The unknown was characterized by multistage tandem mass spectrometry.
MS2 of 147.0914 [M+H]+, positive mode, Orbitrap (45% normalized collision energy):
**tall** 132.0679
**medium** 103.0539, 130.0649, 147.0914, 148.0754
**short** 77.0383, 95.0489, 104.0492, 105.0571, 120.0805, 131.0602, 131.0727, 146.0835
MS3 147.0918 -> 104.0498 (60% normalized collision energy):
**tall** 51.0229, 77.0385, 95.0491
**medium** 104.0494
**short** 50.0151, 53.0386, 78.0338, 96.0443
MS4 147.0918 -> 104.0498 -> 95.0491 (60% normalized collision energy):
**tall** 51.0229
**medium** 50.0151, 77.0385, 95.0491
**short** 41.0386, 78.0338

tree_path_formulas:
C9H11N2+ -(C2H5N)-> C7H6N+
{"formula": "C9H10N2", "smiles": "Cc1cc2cc(N)ccc2[nH]1", "name": "5-Amino-2-methylindole"}
